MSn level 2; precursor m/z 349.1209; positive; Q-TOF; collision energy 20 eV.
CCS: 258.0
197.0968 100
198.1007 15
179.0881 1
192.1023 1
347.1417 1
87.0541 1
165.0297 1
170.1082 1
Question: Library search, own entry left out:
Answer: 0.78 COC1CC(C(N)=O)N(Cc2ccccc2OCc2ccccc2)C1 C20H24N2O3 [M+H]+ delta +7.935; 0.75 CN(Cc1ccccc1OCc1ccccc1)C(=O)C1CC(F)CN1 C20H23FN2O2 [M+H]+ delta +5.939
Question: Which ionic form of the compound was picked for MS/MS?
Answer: [M+H]+
Question: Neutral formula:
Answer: C17H20N2O4S
Question: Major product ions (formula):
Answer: 197.0968 C14H13O+
Question: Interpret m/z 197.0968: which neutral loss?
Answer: C3H8N2O3S
Question: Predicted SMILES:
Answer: Cc1ccccc1Oc1ccccc1CNC(=O)CNS(C)(=O)=O
